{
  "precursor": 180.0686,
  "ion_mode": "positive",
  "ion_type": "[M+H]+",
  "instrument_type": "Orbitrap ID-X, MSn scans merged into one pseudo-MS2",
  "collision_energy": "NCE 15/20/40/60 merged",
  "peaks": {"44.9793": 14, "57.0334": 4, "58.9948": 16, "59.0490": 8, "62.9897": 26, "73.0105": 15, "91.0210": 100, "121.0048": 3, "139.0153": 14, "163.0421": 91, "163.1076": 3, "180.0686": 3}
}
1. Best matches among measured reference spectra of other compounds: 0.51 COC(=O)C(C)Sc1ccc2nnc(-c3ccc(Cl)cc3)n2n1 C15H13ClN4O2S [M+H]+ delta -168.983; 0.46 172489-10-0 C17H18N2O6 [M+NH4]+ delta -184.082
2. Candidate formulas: C6H13NO3S (-1.6 ppm), C4H7F2N5O (-3.0 ppm), C7H6FN5 (+3.4 ppm)
3. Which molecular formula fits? C6H13NO3S
4. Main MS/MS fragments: 163.0421 C6H11O3S+, 91.0210 C3H7OS+, 58.9948 C2H3S+
5. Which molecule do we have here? Fudosteine
6. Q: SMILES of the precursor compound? NC(CSCCCO)C(=O)O
